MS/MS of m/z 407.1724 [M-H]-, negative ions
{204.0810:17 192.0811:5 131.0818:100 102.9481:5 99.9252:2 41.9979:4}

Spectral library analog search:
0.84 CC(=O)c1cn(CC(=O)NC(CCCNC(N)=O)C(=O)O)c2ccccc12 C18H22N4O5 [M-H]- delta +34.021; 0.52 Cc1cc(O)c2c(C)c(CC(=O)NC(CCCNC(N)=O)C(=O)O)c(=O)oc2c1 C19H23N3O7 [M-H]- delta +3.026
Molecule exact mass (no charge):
408.1798
Which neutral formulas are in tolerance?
C22H24N4O4 (-0.2 ppm), C15H30F2O10 (-2.5 ppm), C19H25FN4O5 (-3.0 ppm); 62 CHNOPSFCl formulas within 5 ppm
Empirical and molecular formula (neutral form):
C22H24N4O4
Peaks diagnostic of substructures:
41.9979 = cyanate
Canonical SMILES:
NC(=O)NCCCC(NC(=O)Cn1c(-c2ccccc2)cc2ccccc21)C(=O)O
Which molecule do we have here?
EiM08-07336
Which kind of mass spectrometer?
Orbitrap ID-X
Which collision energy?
NCE 60
